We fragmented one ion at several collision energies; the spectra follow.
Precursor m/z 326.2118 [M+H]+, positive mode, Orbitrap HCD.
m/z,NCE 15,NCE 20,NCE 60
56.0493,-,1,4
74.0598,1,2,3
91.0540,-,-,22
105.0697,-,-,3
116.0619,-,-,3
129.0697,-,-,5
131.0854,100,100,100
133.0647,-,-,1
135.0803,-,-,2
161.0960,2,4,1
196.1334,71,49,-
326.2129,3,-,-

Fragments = 196.1334 C11H18NO2+, 131.0854 C10H11+, 91.0540 C7H7+
Formula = C21H27NO2
Smiles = CCc1ccccc1OCC(O)CNC1CCCc2ccccc21
